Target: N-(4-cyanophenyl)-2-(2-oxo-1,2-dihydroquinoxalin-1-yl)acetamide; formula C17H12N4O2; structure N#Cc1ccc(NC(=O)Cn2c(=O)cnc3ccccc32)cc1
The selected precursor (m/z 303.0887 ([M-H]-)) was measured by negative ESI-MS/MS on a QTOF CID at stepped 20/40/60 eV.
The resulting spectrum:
159.056 (100)
303.088 (85)
131.061 (40)
145.041 (37)
117.045 (23)
129.045 (10)
102.035 (6)
185.036 (6)
130.053 (5)
104.050 (2)
77.039 (2)
Collision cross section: 171.1
